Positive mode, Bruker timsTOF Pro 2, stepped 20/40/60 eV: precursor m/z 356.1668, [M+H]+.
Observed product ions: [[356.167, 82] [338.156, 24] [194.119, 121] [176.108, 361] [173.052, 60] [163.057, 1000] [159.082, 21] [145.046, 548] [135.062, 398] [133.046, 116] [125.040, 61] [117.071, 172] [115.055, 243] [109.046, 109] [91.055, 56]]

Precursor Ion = C21H23FNO3+
Fragments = 163.057 C10H8FO+, 145.046 C10H6F+, 135.062 C9H8F+, 133.046 C9H6F+, 109.046 C7H6F+
Diagnostic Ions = 109.046 = fluorobenzyl
Formula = C21H22FNO3
Rdbe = 11
Groups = carboxylic acid; amide; benzene ring; aryl fluoride
Smiles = O=C(O)CCC(Cc1ccccc1)NC(=O)C1CC1c1cccc(F)c1
Name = 4-{[2-(3-fluorophenyl)cyclopropyl]formamido}-5-phenylpentanoic acid
